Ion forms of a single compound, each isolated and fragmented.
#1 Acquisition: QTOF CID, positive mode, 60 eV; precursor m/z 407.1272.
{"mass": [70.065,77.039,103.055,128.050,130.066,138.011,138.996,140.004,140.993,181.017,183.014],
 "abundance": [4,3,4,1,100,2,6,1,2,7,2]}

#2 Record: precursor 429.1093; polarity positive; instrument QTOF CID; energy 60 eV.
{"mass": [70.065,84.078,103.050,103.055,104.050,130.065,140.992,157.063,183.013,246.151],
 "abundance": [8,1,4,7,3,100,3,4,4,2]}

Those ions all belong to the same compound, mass 406.1199 from 407.1272 as [M+H]+; 406.1201 from 429.1093 as [M+Na]+.
{"formula": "C22H19ClN4O2", "fragments": "from the [M+H]+ precursor, 181.017 C8H6ClN2O+; 130.066 C9H8N+; 70.065 C4H8N+", "smiles": "O=C(Cc1c[nH]c2ccccc12)N(Cc1nnc(-c2ccccc2Cl)o1)C1CC1"}
